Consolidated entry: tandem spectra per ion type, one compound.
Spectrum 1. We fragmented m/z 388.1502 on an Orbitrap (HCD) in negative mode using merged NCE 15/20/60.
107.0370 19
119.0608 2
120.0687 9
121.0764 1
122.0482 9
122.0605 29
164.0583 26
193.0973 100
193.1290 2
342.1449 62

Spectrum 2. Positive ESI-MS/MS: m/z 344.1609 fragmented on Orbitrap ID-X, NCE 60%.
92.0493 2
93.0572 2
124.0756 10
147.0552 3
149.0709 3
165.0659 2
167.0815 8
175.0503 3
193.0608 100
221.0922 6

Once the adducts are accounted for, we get 343.1520 from 388.1502 as [M+HCOO]-; 343.1536 from 344.1609 as [M+H]+.
formula	C18H21N3O4
fragments	from the [M+H]+ precursor, 221.0922 C11H13N2O3+, 193.0608 C9H9N2O3+, 167.0815 C8H11N2O2+, 147.0552 C8H7N2O+, 124.0756 C7H10NO+
smiles	Cc1nc(C)c(C(=O)OCC)cc1NC(=O)Nc1cccc(OC)c1
